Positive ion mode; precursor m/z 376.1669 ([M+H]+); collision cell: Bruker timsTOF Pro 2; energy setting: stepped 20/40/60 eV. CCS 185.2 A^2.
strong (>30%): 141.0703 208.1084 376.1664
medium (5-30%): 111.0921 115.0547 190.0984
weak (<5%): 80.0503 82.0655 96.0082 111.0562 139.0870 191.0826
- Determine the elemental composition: C22H21N3O3
- SMILES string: O=C(Cc1cccc2ccccc12)N1CC2CN(C(=O)c3ccon3)CC2C1
